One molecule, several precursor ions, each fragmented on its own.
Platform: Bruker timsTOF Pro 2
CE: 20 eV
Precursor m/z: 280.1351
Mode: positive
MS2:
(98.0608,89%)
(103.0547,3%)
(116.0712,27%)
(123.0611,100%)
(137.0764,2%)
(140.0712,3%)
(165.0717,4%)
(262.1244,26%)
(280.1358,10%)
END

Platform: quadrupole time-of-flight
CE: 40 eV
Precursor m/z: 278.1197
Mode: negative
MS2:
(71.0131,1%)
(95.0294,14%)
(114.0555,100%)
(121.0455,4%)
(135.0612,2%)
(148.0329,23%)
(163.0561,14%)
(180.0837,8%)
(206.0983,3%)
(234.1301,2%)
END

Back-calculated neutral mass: 279.1278 from 280.1351 as [M+H]+, 279.1270 from 278.1197 as [M-H]-.
1. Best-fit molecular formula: C15H18FNO3
2. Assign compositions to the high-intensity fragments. from the [M+H]+ precursor, 262.1244 C15H17FNO2+; 165.0717 C10H10FO+; 123.0611 C8H8F+; 116.0712 C5H10NO2+; 98.0608 C5H8NO+
3. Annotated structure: CC(CC(=O)NC1CC(C(=O)O)C1)c1ccc(F)cc1
